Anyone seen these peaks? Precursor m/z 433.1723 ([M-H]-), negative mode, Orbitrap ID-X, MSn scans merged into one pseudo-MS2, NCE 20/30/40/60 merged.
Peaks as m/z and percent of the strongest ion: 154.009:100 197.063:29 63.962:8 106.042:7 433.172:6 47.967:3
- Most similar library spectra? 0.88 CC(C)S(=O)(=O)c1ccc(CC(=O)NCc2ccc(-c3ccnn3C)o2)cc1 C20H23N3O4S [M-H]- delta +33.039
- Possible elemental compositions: C15H33Cl2FN6OS (-0.4 ppm), C15H27ClN8O5 (+0.7 ppm), C21H27FN4O3S (+1.8 ppm), C19H32FN2O4PS (-2.0 ppm), C27H28FO2P (-3.5 ppm); 93 CHNOPSFCl formulas within 5 ppm
- Molecular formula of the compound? C21H27FN4O3S
- Report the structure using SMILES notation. CC(C)S(=O)(=O)c1ccc(CC(=O)NCC2CCN(c3ncc(F)cn3)CC2)cc1
